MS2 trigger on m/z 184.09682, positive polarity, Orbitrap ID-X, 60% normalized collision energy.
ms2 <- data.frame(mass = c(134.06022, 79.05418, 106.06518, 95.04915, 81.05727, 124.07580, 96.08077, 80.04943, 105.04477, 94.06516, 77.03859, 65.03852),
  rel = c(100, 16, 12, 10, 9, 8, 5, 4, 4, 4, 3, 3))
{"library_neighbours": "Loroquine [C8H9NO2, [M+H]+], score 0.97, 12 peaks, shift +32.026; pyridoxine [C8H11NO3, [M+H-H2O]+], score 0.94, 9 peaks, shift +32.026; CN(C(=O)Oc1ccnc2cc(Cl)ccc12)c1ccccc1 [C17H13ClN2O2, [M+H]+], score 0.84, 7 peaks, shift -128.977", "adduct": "[M+H]+", "formula": "C9H13NO3", "np_class": "Alkaloids / Nicotinic acid alkaloids / Pyridine alkaloids", "smiles": "COCc1c(CO)cnc(C)c1O", "name": "Ginkgotoxin", "main_genus": "Ginkgo"}
